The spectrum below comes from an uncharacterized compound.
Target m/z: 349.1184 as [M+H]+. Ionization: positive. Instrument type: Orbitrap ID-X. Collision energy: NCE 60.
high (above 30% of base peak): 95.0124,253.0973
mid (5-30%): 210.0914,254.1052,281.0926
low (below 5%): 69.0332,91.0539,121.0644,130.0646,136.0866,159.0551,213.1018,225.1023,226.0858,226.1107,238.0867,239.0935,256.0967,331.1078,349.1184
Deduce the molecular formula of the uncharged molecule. C20H16N2O4
Please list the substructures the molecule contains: amide, phenol, benzene ring, furan
Give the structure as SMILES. Cc1cc(C)c2oc(-c3cc(NC(=O)c4ccco4)ccc3O)nc2c1
Any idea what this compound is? N-[3-(5,7-dimethyl-1,3-benzoxazol-2-yl)-4-hydroxyphenyl]-2-furamide
